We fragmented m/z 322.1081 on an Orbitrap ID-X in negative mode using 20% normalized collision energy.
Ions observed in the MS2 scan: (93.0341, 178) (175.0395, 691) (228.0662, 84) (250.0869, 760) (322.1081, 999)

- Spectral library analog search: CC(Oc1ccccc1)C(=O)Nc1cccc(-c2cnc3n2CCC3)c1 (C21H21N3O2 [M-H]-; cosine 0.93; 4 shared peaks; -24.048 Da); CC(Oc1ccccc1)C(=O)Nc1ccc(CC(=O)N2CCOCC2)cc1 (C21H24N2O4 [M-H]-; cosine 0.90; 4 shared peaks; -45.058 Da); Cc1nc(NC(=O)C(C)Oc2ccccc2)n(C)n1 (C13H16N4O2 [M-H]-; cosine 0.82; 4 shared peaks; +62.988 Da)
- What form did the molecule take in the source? [M-H]-
- Candidate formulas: C11H21N3O6S (+0.8 ppm), C19H17NO4 (-1.2 ppm), C14H26ClNOS2 (+2.9 ppm), C12H23ClN3O3P (-3.7 ppm), C9H19Cl2N9 (+4.1 ppm); 27 CHNOPSFCl formulas within 5 ppm
- Chemical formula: C19H17NO4
- Structure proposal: Cc1cc(=O)oc2cc(NC(=O)C(C)Oc3ccccc3)ccc12
